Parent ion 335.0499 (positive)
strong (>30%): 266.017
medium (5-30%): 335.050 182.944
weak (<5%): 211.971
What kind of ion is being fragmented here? [M+H]+
What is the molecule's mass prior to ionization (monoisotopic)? 334.0429
Neutral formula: C14H15BrN4O
What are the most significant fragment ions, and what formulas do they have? 266.017 C12H13BrNO+, 182.944 C7H4BrO+
Predicted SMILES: O=C(c1cccc(Br)c1)N1CCC(n2ccnn2)CC1
MS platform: Orbitrap ID-X
Energy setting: NCE 20%
